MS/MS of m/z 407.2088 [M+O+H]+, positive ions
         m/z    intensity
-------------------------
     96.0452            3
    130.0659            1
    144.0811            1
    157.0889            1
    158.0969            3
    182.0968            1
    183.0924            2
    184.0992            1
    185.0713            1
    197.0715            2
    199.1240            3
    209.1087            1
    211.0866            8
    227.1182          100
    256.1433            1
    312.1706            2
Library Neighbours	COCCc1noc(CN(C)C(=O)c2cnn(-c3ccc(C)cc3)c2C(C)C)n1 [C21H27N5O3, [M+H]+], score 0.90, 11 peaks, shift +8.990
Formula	C23H26N4O2
Name	3-({1-[1-(4-methylphenyl)-5-(propan-2-yl)-1H-pyrazole-4-carbonyl]pyrrolidin-3-yl}oxy)pyridine
Smiles	Cc1ccc(-n2ncc(C(=O)N3CCC(Oc4cccnc4)C3)c2C(C)C)cc1
Instrument	Bruker timsTOF Pro 2
Collision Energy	stepped 20/40/60 eV
Ccs	215.1
